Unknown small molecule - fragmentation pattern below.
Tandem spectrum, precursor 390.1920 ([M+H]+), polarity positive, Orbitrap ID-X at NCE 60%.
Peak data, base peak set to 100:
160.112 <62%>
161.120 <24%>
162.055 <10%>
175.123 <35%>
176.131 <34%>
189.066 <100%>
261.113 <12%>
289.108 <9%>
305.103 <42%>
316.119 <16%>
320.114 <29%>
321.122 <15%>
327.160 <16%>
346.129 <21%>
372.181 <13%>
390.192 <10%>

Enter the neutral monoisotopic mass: 389.1852
Best-fit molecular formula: C22H23N5O2
Calculate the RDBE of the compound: 14
Structural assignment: O=C(O)c1cccc(Nc2ccnc(Nc3ccc(N4CCCCC4)cc3)n2)c1
